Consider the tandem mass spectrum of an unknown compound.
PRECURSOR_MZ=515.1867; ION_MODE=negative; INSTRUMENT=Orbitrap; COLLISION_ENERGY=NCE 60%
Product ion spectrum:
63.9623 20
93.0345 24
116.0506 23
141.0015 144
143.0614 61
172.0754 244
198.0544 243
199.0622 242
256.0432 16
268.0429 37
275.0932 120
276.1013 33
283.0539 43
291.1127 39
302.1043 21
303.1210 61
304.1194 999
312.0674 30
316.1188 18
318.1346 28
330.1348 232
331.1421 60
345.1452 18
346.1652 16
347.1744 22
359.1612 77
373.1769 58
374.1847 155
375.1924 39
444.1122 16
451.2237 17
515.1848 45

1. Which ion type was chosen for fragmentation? [M-H]-
2. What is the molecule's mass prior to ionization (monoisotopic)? 516.1944
3. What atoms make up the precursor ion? C27H27N6O3S-
4. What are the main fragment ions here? 330.1348 C19H16N5O-, 304.1194 C17H14N5O-, 141.0015 C6H5O2S-
5. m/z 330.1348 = C19H16N5O-
6. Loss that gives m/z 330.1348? C8H11NO2S
7. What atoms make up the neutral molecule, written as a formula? C27H28N6O3S
8. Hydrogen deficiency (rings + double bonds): 17
9. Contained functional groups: amide; tertiary amine; aniline nitrogen; sulfonamide; benzene ring; piperazine; pyrazole
10. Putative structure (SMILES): CN1CCN(c2ccc(C(=O)Nc3cc(-c4cccc(NS(=O)(=O)c5ccccc5)c4)[nH]n3)cc2)CC1
11. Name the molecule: bpr1j-097
